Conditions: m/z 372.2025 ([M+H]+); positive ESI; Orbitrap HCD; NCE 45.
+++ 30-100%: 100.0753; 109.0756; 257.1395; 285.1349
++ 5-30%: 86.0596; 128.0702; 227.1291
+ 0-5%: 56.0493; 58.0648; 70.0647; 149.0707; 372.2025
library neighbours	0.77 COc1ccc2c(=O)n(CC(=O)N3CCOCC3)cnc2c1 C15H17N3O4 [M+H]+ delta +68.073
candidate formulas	C16H29ClF3N3O (+0.3 ppm), C11H29N7O5S (+0.4 ppm), C14H26ClN9O (+0.9 ppm), C19H25N5O3 (-1.4 ppm); 25 CHNOPSFCl formulas within 5 ppm
formula	C19H25N5O3
precursor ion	C19H26N5O3+
fragments	285.1349 C15H17N4O2+; 257.1395 C14H17N4O+; 227.1291 C13H15N4+; 149.0707 C8H9N2O+; 128.0702 C6H10NO2+; 100.0753 C5H10NO+; 86.0596 C4H8NO+; 58.0648 C3H8N+
smiles	Cc1cc(C)n(-c2nc3c(c(=O)n2CC(=O)N2CCOCC2)CCCC3)n1
